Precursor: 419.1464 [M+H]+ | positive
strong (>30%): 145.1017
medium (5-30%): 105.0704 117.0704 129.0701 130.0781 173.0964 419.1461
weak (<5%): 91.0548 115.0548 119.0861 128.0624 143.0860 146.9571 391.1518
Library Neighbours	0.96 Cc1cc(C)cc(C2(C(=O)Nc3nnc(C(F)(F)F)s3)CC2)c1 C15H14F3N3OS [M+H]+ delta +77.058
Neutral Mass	418.1385
Candidate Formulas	C14H32ClN4O2PS2 (-0.4 ppm), C21H18N6O4 (+0.4 ppm), C21H26N2O3S2 (+1.5 ppm), C20H25ClF2O5 (+7.8 ppm); 198 CHNOPSFCl formulas within 10 ppm
Formula	C21H26N2O3S2
Precursor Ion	C21H27N2O3S2+
Fragments	173.0964 C12H13O+; 145.1017 C11H13+; 130.0781 C10H10+
Rdbe	10
Smiles	Cc1cc(C)cc(C2(C(=O)N3CCC(NS(=O)(=O)c4cccs4)CC3)CC2)c1
Instrument	Bruker timsTOF Pro 2
Collision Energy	20/40/60 eV combined
Ccs	200.7
